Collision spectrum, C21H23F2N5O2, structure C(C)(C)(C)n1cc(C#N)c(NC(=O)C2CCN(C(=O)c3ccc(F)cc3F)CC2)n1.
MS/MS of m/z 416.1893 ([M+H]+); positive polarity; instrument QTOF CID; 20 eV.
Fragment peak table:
[360.1271,1000] C17H16F2N5O2+; [416.1897,905] C21H24F2N5O2+; [252.0833,370] C13H12F2NO2+; [224.0887,126] C12H12F2NO+; [141.0152,31] C7H3F2O+
